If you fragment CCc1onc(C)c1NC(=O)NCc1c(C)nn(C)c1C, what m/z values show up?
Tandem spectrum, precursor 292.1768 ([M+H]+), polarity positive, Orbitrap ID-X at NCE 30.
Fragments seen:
123.091: 100%
166.098: 31%
111.091: 16%
110.060: 2%
